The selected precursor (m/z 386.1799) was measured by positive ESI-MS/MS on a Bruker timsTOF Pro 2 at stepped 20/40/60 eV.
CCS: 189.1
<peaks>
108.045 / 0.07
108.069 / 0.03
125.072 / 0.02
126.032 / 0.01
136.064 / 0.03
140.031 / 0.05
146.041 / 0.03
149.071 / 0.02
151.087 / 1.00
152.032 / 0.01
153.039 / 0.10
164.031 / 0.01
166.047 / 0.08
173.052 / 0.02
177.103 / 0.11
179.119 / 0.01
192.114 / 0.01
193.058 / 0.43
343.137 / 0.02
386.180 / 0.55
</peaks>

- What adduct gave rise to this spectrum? [M+H]+
- Formulas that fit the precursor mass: C20H21F2N5O (+3.1 ppm), C14H23N7O6 (+4.3 ppm), C15H21F6N5 (+6.5 ppm), C13H26F2N5O4P (+9.3 ppm); 74 CHNOPSFCl formulas within 10 ppm
- Elemental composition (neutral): C20H21F2N5O
- Elemental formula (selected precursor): C20H22F2N5O+
- Peak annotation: 193.058 C10H7F2N2+, 177.103 C10H13N2O+, 151.087 C8H11N2O+
- Substructures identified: methoxy, tertiary amine, benzene ring, pyridine, piperazine, pyrazole, aryl fluoride
- Tentative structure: COc1ccnc(N2CCN(Cc3ccn(-c4ccc(F)cc4F)n3)CC2)c1
